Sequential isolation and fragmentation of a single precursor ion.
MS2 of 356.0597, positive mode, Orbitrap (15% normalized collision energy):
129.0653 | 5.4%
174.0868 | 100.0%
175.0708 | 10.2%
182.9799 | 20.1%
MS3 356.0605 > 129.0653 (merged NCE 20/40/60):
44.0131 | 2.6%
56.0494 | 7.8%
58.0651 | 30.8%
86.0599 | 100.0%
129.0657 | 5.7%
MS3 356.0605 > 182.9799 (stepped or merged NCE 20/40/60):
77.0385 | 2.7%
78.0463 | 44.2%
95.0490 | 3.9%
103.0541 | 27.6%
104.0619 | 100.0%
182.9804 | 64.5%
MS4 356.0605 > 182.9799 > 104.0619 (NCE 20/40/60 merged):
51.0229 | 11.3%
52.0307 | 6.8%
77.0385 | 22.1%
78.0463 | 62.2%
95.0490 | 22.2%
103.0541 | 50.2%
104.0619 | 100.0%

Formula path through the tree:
C14H19BrN3O3+ -(C9H10BrNO)-> C5H9N2O2+
C14H19BrN3O3+ -(C6H11N3O3)-> C8H8Br+ -(Br)-> C8H8+
ADDUCT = [M+H]+
FORMULA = C14H18BrN3O3
SMILES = CC(NC(=O)N1CCOC(C(N)=O)C1)c1ccc(Br)cc1
